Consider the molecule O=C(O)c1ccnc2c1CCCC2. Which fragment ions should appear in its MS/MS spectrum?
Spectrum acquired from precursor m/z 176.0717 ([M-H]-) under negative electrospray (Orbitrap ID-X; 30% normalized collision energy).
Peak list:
over 30%: [128.050 132.081 146.060]
5 to 30%: [108.045 130.066 144.045 176.071]
up to 5%: [118.066 120.045 131.037 172.040]
